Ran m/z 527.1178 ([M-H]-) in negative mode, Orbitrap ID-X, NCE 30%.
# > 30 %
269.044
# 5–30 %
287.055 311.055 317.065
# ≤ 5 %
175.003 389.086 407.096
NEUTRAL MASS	528.1268
CANDIDATE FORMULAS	C18H34ClFO10S2 (-2.9 ppm), C26H24O12 (-3.2 ppm), C15H29FN2O15S (-4.1 ppm); 303 CHNOPSFCl formulas within 5 ppm
FORMULA	C26H24O12
PRECURSOR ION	C26H23O12-
FRAGMENTS	317.065 C16H13O7-, 311.055 C17H11O6-, 287.055 C15H11O6-, 269.044 C15H9O5-
CLASS	Organooxygen compounds / Carbohydrates and carbohydrate conjugates
SMILES	c1cc(C(=O)c2c(O)cc(O)c(C3OC(CO)C(O)C(O)C3OC(=O)c3ccc(O)cc3)c2O)ccc1O
